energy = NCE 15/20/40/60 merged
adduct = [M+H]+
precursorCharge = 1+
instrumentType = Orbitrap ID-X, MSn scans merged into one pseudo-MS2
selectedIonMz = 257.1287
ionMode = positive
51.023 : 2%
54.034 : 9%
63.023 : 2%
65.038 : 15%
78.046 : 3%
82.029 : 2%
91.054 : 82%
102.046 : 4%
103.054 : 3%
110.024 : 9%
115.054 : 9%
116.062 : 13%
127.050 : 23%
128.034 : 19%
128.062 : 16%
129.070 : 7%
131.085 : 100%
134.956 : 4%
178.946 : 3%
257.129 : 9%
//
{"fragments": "131.085 C10H11+, 128.062 C10H8+, 127.050 C5H7N2O2+, 116.062 C9H8+, 91.054 C7H7+", "diagnostic_ions": "91.054 = benzyl/tropylium", "formula": "C15H16N2O2", "groups": "amide, benzene ring", "name": "2-methyl-N-[(1r,3r)-3-phenylcyclobutyl]-1,3-oxazole-4-carboxamide", "smiles": "c1oc(C)nc1C(=O)NC1CC(c2ccccc2)C1"}
